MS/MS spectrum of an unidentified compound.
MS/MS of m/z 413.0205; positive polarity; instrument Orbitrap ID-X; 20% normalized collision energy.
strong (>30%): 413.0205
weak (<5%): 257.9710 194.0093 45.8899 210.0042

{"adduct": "[M+H]+", "formula": "C17H17ClN2O2S3", "smiles": "s1cc(C)nc1-c1cc(S(=O)(=O)NCCc2ccc(Cl)cc2)c(C)s1", "name": "N-[2-(4-chlorophenyl)ethyl]-2-methyl-5-(4-methyl-1,3-thiazol-2-yl)thiophene-3-sulfonamide"}
